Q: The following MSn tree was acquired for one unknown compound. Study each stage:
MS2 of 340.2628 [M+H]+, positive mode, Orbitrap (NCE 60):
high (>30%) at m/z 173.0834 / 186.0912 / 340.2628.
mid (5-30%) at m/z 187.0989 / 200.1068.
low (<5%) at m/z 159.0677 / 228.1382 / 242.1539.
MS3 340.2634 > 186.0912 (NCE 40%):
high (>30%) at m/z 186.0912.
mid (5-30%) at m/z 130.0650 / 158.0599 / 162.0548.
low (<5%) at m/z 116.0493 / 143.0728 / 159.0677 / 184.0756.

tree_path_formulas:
C23H34NO+ -(C11H22)-> C12H12NO+
Molecular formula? C23H33NO
Likely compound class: Organoheterocyclic compounds > Quinolines and derivatives
Best-matching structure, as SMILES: CCCCC=CCCCCCCCc1cc(=O)c2ccccc2n1C
Common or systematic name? Evocarpine
Which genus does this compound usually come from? Tetradium
